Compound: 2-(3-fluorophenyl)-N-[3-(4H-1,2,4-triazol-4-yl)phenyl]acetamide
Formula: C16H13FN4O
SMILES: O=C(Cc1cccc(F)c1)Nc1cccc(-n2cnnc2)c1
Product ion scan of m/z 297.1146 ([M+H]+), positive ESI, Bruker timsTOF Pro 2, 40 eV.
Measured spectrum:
92.050 (10) "C6H6N+"
93.057 (3)
109.045 (37) "C7H6F+"
132.045 (3) "C8H6NO+"
133.064 (22)
134.071 (23)
144.055 (3) "C8H6N3+"
160.075 (100)
162.067 (14)
183.061 (6)
187.062 (55) "C9H7N4O+"
297.115 (60) "C16H14FN4O+"
Ion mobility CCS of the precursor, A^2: 178.1
